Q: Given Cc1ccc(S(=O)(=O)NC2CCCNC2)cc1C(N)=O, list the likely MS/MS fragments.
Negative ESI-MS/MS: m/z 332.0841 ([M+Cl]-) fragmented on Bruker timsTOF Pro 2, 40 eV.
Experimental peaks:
296.107:758[C13H18N3O3S-] 253.102:999[C12H17N2O2S-] 251.091:22 170.028:83[C7H8NO2S-] 163.054:129 163.050:56 145.044:24[C5H9N2OS-] 106.063:107
Collision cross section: 171.4
